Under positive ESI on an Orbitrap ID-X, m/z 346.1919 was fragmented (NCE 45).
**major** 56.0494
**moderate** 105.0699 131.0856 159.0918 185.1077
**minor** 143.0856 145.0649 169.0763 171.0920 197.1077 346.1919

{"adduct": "[M+H]+", "formula": "C22H23N3O", "smiles": "Cc1cccc(CC(=O)N2CC(n3c(C4CC4)nc4ccccc43)C2)c1"}
